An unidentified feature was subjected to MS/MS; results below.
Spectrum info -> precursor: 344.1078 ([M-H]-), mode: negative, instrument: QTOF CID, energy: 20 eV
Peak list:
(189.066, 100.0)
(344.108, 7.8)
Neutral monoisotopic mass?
345.1147
Interpret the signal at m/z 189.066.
C10H9N2O2-
Determine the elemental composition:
C17H19N3O3S
Proposed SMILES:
CC(C(=O)NC1CCCc2[nH]c(=O)c(C(N)=O)cc21)c1cccs1
